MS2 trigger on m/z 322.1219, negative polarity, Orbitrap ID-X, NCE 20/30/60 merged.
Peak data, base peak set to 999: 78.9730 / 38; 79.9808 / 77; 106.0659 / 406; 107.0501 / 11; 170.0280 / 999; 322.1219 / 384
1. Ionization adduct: [M-H]-
2. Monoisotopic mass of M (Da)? 323.1304
3. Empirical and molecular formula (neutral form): C15H21N3O3S
4. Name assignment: gliclazide
5. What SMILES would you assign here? C12CCCC1CN(NC(=O)NS(=O)(=O)c1ccc(C)cc1)C2
